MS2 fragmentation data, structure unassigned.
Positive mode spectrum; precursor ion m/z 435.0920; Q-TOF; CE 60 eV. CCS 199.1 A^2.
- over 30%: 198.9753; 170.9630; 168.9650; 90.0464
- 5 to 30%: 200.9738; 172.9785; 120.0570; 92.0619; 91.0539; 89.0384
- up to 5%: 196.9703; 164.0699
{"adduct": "[M+H]+", "neutral_mass": "434.0841", "precursor_ion": "C20H24BrN2O4+", "fragments": "198.9753 C8H8BrO+; 168.9650 C7H6Br+; 90.0464 C7H6+", "diagnostic_ions": "91.0539 = benzyl/tropylium", "formula": "C20H23BrN2O4", "rdbe": "10", "groups": "amide, methoxy, tertiary amine, benzene ring, aryl bromide", "smiles": "COc1ccc(Br)cc1CN(C)C(C)C(=O)Nc1ccc2c(c1)OCCO2", "name": "2-{[(5-bromo-2-methoxyphenyl)methyl](methyl)amino}-N-(2,3-dihydro-1,4-benzodioxin-6-yl)propanamide"}
